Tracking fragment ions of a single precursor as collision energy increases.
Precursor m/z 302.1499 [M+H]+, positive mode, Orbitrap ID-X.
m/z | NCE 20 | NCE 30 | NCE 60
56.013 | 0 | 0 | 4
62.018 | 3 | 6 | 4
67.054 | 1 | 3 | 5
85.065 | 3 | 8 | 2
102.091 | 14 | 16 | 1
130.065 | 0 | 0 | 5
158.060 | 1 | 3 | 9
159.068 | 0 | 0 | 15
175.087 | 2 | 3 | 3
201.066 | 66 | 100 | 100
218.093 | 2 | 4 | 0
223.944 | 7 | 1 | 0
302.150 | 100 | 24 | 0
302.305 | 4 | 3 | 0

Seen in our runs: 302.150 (C16H20N3O3+) tops the low-energy scan, 201.066 (C11H9N2O2+) tops the high-energy scan.
Main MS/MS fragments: 201.066 C11H9N2O2+; 159.068 C10H9NO+; 102.091 C5H12NO+. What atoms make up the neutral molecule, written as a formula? C16H19N3O3. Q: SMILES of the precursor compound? C1COCCC1NC(=O)NCc1cncc(-c2ccoc2)c1.
